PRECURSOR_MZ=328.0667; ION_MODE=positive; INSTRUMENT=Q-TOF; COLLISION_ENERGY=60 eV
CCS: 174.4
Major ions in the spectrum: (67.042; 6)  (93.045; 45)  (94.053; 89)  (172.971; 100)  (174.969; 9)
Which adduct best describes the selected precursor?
[M+H]+
Neutral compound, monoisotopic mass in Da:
327.0582
Anyone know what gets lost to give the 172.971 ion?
C8H13NO2
Candidate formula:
C13H18BrN3O2
List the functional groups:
urea; pyridine; aryl bromide
Deduced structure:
CCC1(NC(=O)Nc2ccncc2Br)CCOCC1
